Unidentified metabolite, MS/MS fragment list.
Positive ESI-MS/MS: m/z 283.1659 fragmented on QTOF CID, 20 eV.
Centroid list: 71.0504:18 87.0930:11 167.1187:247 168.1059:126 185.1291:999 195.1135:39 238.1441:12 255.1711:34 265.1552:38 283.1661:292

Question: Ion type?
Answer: [M+H]+
Question: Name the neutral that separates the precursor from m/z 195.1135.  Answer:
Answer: C4H8O2
Question: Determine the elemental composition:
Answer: C14H22N2O4
Question: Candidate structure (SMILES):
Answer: O=C(NCC1(NC(=O)C2CCCO2)CC1)C1CCCO1
